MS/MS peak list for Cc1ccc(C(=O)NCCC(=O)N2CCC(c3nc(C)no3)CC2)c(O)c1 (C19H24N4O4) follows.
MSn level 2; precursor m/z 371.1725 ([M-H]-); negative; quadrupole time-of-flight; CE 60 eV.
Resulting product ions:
mass_to_charge: [132.0452,105.0339,107.0494,150.0555,90.0340]
i: [100,45,44,28,8]
Ion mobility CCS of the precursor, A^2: 201.1
